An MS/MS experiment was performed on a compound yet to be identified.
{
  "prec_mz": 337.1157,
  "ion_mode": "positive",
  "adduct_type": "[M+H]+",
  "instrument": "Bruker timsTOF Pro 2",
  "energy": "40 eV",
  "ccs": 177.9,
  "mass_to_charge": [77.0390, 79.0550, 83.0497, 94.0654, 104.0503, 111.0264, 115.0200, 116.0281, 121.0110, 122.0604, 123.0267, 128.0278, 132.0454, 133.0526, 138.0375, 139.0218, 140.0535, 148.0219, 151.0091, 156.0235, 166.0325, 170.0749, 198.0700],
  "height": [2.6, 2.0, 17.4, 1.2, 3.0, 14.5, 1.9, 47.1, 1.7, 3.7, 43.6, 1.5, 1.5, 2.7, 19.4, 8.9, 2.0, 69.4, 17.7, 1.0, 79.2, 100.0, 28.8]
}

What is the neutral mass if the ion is [M+H]+? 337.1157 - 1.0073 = 336.1084 Da.
Of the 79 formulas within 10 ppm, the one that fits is C15H20N4OS2 (+1.7 ppm, RDBE 8).
Explaining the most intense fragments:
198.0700 C8H12N3OS+, loss of C7H9NS
170.0749 C7H12N3S+, loss of C8H9NOS
166.0325 C8H8NOS+, loss of C7H13N3S
148.0219 C8H6NS+, loss of C7H15N3OS
138.0375 C7H8NS+, loss of C8H13N3OS
123.0267 C7H7S+, loss of C8H14N4OS
116.0281 C3H6N3S+, loss of C12H15NOS
Assign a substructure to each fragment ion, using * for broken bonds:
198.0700 *C(=O)C(Sc1nncn1C)C(C)C
170.0749 *C(Sc1nncn1C)C(C)C
166.0325 *C(=O)N1CCc2sccc2C1
138.0375 *N1CCc2sccc2C1
Pretty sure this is 3-methyl-2-[(4-methyl-4H-1,2,4-triazol-3-yl)sulfanyl]-1-{4H,5H,6H,7H-thieno[3,2-c]pyridin-5-yl}butan-1-one, C15H20N4OS2, SMILES CC(C)C(Sc1nncn1C)C(=O)N1CCc2sccc2C1.
